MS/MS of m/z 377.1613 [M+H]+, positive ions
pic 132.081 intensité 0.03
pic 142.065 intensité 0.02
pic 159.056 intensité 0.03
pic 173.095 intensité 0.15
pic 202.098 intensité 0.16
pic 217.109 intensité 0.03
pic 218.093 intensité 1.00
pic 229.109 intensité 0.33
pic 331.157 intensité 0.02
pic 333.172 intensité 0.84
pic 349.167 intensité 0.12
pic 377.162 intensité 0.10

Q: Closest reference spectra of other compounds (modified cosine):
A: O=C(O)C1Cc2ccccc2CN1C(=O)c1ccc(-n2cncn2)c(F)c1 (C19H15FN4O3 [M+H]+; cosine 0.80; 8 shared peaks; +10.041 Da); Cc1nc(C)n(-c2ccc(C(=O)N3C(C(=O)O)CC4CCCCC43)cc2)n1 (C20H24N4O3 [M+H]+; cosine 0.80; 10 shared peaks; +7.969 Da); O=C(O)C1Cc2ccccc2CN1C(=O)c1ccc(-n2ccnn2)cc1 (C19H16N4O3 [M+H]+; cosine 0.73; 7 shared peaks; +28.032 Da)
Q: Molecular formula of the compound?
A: C21H20N4O3
Q: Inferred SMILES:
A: Cc1nc(C)n(-c2ccc(C(=O)N3Cc4ccccc4CC3C(=O)O)cc2)n1
Q: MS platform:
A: Bruker timsTOF Pro 2
Q: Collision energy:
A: 40 eV
Q: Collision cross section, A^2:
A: 202.6
